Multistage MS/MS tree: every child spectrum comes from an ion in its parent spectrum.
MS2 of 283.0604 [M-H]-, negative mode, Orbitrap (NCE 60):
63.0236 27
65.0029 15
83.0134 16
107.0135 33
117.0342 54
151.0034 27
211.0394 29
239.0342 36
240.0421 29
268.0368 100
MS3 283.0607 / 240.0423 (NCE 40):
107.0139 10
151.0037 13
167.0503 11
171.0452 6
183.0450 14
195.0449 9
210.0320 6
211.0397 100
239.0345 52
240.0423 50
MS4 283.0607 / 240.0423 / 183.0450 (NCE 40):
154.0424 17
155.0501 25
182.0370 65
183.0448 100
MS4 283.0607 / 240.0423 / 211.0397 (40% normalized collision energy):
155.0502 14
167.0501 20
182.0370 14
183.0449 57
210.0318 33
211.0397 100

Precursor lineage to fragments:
C16H11O5-, minus C2H3O gives C14H8O4-, minus CHO gives C13H7O3-
Q: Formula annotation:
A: C16H12O5
Q: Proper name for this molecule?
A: Genkwanin
Q: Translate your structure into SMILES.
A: COc1cc(O)c2c(=O)cc(-c3ccc(O)cc3)oc2c1
Q: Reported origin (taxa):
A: Salvia rosmarinus, Daphne genkwa, Salvia yosgadensis and 89 more
